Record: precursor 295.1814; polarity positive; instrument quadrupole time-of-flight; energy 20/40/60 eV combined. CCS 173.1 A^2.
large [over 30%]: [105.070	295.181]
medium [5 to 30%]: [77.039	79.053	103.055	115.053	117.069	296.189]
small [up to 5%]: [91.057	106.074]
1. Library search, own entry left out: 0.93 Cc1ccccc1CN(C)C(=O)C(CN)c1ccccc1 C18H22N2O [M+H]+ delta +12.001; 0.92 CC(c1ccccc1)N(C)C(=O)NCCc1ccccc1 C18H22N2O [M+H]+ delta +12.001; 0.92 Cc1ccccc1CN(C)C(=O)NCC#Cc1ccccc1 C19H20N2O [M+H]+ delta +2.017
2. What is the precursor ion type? [M+H-CH3OH]+
3. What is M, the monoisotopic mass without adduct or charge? 326.1994
4. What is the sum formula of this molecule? C20H26N2O2
5. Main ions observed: 117.069 C9H9+; 115.053 C9H7+; 105.070 C8H9+; 103.055 C8H7+; 79.053 C6H7+; 77.039 C6H5+
6. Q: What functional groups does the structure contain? methoxy; urea; benzene ring
7. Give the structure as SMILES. COCC(Cc1ccccc1)N(C)C(=O)NCc1cccc(C)c1
8. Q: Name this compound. 3-(1-methoxy-3-phenylpropan-2-yl)-3-methyl-1-[(3-methylphenyl)methyl]urea
